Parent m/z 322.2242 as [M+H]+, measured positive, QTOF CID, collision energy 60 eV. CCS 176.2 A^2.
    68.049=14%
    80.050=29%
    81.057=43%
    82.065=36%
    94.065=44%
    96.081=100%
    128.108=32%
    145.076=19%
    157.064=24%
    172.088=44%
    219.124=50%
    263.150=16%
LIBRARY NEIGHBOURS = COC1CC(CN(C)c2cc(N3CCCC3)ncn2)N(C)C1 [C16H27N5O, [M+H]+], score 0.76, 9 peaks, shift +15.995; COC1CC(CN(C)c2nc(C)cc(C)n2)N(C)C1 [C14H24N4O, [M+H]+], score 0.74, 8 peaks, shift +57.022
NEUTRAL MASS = 321.2165
CANDIDATE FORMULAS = C16H27N5O2 (+1.4 ppm), C14H32N3O3P (-3.8 ppm), C13H31N5O2S (-9.1 ppm); 11 CHNOPSFCl formulas within 10 ppm
FORMULA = C16H27N5O2
SMILES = COC1CC(CN(C)c2cc(N3CCOCC3)ncn2)N(C)C1
